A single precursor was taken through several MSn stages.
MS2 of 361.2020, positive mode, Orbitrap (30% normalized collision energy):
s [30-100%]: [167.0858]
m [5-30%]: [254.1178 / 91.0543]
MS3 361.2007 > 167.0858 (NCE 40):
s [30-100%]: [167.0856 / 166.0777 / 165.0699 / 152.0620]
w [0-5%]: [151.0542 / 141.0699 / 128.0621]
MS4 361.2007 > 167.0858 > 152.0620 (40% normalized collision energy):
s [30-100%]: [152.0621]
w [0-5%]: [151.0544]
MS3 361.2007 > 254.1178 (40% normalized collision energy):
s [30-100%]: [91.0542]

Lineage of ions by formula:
C22H25N4O+ -(C9H14N4O)-> C13H11+ -(CH3)-> C12H8+
1. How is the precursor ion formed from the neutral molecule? [M+H]+
2. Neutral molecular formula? C22H24N4O
3. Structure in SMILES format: O=C(NCCc1cnc[nH]1)C1CN(C(c2ccccc2)c2ccccc2)C1
